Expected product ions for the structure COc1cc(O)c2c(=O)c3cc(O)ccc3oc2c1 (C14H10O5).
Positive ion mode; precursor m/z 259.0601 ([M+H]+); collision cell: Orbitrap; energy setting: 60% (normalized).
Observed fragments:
> 30 %	216.042 [C12H8O4+]
5–30 %	155.049 / 188.047 / 198.031 [C12H6O3+] / 199.039 [C12H7O3+] / 215.034 [C12H7O4+] / 244.037 [C13H8O5+] / 259.060 [C14H11O5+]
≤ 5 %	171.044
